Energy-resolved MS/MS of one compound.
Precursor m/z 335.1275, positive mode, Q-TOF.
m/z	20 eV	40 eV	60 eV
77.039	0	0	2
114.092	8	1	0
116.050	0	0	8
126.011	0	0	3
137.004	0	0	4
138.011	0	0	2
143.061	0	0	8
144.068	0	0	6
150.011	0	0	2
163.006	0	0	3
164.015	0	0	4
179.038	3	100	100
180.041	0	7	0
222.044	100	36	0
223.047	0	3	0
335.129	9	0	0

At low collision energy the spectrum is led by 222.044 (C10H9ClN3O+); at high energy, 179.038 (C9H8ClN2+) takes over.
adduct	[M+H]+
formula	C16H19ClN4O2
smiles	Cn1c(CNC(=O)N2CC3C(CO)C3C2)nc2cccc(Cl)c21
